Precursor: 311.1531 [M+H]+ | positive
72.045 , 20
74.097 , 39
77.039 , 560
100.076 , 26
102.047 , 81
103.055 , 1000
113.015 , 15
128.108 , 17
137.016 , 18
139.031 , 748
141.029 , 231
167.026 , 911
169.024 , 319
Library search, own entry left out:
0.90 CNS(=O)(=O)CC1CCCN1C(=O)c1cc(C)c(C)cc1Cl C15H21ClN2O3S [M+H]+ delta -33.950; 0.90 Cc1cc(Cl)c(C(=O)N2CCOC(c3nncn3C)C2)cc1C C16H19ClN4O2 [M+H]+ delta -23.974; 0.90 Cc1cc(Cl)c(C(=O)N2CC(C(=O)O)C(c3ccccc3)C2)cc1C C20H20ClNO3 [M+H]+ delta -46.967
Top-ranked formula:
C16H23ClN2O2
Q: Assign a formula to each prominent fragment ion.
167.026 C9H8ClO+; 139.031 C8H8Cl+; 103.055 C8H7+; 102.047 C8H6+; 77.039 C6H5+
Rings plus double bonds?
6
Which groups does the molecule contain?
amide; benzene ring; aryl chloride
Proposed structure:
CCN(CC)C(=O)CCNC(=O)c1cc(C)c(C)cc1Cl
Instrument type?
Bruker timsTOF Pro 2
Energy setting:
60 eV
CCS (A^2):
177.1
